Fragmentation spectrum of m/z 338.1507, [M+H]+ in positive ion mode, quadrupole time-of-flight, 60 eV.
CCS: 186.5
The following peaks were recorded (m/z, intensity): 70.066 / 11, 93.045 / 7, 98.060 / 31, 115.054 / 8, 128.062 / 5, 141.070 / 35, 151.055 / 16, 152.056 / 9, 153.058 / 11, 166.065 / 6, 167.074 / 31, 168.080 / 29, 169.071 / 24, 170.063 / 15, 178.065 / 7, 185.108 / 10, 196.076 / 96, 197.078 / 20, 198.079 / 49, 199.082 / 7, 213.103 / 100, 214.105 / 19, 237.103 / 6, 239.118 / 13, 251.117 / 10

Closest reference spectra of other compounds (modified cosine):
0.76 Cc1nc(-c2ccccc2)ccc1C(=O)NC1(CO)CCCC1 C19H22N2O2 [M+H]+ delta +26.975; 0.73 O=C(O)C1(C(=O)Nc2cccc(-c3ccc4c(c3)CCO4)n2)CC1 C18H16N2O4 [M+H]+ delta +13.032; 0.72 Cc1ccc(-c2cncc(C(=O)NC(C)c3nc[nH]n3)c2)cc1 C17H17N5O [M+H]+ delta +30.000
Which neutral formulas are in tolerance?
C13H25Cl2N5O (-0.6 ppm), C19H19N3O3 (+2.3 ppm), C14H20ClN7O (+4.9 ppm), C9H23N9OS2 (-9.7 ppm); 49 CHNOPSFCl formulas within 10 ppm
Formula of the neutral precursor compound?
C19H19N3O3
Assign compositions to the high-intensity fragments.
213.103 C13H13N2O+; 198.079 C12H10N2O+; 196.076 C13H10NO+; 167.074 C12H9N+; 98.060 C5H8NO+
Substructures:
amide; lactam; benzene ring; pyridine
Structure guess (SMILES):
C1(=O)CCCC(C(=O)Nc2cccc(-c3ccc4c(c3)CCO4)n2)N1
State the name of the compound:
(2R)-N-[6-(2,3-dihydro-1-benzofuran-5-yl)pyridin-2-yl]-6-oxopiperidine-2-carboxamide
